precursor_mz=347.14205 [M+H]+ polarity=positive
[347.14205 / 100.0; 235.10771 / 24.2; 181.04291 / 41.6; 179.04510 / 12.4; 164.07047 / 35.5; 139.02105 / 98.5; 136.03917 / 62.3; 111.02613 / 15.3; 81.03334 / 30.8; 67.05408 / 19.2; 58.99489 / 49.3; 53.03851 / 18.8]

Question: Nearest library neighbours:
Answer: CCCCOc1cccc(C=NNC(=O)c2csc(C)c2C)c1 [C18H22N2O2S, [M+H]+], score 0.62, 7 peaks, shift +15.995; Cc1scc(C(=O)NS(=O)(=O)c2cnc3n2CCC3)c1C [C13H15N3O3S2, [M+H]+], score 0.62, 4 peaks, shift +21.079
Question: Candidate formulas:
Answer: C18H22N2O3S (-1.0 ppm), C13H22F4N2O2S (+2.8 ppm), C18H25ClF2S (+4.1 ppm); 38 CHNOPSFCl formulas within 5 ppm
Question: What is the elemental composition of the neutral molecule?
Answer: C18H22N2O3S
Question: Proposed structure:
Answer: C(C)Oc1ccc(C=NNC(=O)c2csc(C)c2C)c(OCC)c1
Question: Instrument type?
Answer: Orbitrap ID-X, MSn scans merged into one pseudo-MS2
Question: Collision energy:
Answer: merged NCE 20/30/40/60
